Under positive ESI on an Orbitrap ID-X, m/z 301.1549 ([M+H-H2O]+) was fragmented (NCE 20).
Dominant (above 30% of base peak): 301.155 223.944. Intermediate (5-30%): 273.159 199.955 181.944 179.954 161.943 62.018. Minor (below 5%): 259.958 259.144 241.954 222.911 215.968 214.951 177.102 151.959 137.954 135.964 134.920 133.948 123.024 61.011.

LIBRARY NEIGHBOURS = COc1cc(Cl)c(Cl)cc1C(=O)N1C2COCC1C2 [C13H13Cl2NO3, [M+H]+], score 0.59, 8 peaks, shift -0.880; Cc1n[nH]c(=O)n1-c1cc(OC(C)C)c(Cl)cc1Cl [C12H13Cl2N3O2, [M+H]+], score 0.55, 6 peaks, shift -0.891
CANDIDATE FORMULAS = C17H22N2O4 (+0.7 ppm), C15H24F2N2OS (+1.4 ppm), C10H22N8O2S (-1.4 ppm), C14H26ClF3O2 (+2.7 ppm); 18 CHNOPSFCl formulas within 5 ppm
FORMULA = C17H22N2O4
FRAGMENTS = 273.159 C16H21N2O2+, 177.102 C10H13N2O+
RDBE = 8
SMILES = CC(=O)N1CCc2cc(NC(=O)CC(C)(C)CC(=O)O)ccc21
